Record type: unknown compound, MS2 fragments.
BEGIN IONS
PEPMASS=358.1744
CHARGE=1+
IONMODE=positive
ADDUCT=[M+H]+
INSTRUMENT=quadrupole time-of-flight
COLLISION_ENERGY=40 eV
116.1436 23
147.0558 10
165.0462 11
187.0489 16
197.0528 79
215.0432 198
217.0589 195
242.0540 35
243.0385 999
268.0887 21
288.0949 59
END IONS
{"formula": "C17H22F3N3O2", "groups": "amide, benzene ring, imidazole, trifluoromethyl", "smiles": "CCC(C)CN(CC)C(=O)c1ccc2[nH]c(=O)n(CC(F)(F)F)c2c1", "name": "N-ethyl-N-(2-methylbutyl)-2-oxo-3-(2,2,2-trifluoroethyl)-2,3-dihydro-1H-1,3-benzodiazole-5-carboxamide"}
